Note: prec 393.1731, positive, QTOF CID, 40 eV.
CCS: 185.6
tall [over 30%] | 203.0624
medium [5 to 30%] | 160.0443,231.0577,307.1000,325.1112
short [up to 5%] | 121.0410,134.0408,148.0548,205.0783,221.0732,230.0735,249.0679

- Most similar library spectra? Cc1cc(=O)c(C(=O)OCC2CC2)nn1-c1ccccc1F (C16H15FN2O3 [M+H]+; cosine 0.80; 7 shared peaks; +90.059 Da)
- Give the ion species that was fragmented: [M+H]+
- MolecularFormula: C22H21FN4O2
- Which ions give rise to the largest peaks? 325.1112 C17H14FN4O2+, 307.1000 C17H12FN4O+, 231.0577 C12H8FN2O2+, 205.0783 C11H10FN2O+, 203.0624 C11H8FN2O+, 160.0443 C9H5FN2+
- Please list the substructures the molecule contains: amide, benzene ring, pyridine, aryl fluoride
- Give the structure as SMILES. Cc1cc(=O)c(C(=O)N(c2ccccn2)C2CCCC2)nn1-c1ccccc1F
